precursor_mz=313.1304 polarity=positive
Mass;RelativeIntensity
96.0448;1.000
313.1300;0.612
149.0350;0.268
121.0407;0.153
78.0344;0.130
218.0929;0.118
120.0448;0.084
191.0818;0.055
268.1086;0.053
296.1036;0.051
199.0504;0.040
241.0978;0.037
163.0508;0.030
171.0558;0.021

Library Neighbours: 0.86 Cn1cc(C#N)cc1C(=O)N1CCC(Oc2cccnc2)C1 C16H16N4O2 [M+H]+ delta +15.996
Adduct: [M+H]+
Formula: C16H16N4O3
Fragments: 268.1086 C15H14N3O2+, 218.0929 C11H12N3O2+, 191.0818 C10H11N2O2+, 149.0350 C7H5N2O2+, 121.0407 C6H5N2O+, 120.0448 C7H6NO+, 96.0448 C5H6NO+, 78.0344 C5H4N+
Smiles: C1(Oc2cccnc2)CCN(C(=O)c2ccc(C(N)=O)nc2)C1
Instrument: Bruker timsTOF Pro 2
Collision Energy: 20/40/60 eV combined
Ccs: 165.3
